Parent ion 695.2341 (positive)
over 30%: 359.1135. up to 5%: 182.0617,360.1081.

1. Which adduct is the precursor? [2M+Na]+
2. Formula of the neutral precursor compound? C18H16N4O3
3. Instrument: Bruker timsTOF Pro 2
4. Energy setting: stepped 20/40/60 eV
